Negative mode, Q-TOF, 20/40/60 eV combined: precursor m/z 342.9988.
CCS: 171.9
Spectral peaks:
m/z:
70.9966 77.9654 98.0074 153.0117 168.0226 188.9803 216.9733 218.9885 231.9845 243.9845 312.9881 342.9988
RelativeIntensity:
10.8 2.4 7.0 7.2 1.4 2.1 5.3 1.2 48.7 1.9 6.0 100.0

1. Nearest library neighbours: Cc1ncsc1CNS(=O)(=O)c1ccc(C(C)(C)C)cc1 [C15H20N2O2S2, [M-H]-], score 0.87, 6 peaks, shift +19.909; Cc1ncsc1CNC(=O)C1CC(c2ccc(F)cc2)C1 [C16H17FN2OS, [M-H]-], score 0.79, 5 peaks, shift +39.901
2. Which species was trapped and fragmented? [M-H]-
3. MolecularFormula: C13H13ClN2O3S2
4. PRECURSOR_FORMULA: C13H12ClN2O3S2-
5. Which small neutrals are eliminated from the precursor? CH2O (formaldehyde) to 312.9881
6. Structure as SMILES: Cc1ncsc1CNS(=O)(=O)c1cc(Cl)cc2c1OCC2
